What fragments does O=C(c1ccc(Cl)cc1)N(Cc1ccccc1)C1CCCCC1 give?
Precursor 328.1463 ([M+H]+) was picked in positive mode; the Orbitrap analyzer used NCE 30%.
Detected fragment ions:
55.0542 2 C4H7+
83.0854 5 C6H11+
91.0541 100 C7H7+
138.0105 2 C7H5ClN+
138.9945 21 C7H4ClO+
168.0211 3 C8H7ClNO+
246.0684 37 C14H13ClNO+
328.1467 4 C20H23ClNO+
